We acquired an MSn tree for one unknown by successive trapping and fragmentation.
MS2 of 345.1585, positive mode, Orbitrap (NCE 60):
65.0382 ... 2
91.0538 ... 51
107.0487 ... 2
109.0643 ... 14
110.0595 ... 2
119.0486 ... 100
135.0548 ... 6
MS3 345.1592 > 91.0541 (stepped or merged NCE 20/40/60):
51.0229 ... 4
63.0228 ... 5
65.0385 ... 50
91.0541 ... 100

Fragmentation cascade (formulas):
C22H21N2O2+ -(C15H14N2O2)-> C7H7+
{"adduct": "[M+H]+", "formula": "C22H20N2O2", "smiles": "Cc1ccccc1C(=O)Nc1cccc(NC(=O)Cc2ccccc2)c1"}
